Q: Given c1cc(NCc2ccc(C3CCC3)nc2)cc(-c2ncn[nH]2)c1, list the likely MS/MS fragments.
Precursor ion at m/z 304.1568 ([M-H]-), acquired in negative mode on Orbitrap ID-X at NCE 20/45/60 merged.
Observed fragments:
# large (>30%)
158.0591 [C8H6N4-], 304.1562 [C18H18N5-]
# medium (5-30%)
131.0482, 159.0669 [C8H7N4-], 276.1247 [C16H14N5-]
